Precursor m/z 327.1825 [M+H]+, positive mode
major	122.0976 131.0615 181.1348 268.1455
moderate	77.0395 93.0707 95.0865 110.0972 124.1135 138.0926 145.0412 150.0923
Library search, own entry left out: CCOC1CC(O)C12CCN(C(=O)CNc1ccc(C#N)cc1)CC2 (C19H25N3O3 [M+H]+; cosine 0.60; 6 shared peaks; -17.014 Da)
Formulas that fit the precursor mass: C18H22N4O2 (+2.9 ppm), C14H30O6S (-3.3 ppm), C12H24F2N4O4 (-4.1 ppm), C13H28FN2O4P (-5.7 ppm); 32 CHNOPSFCl formulas within 10 ppm
Composition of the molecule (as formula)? C18H22N4O2
Best-matching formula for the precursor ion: C18H23N4O2+
Elucidated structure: CNC(=O)CN1CC2CCCC2(c2nc(-c3ccccc3)no2)C1
Instrument: Bruker timsTOF Pro 2
Which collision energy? 40 eV
CCS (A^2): 180.4
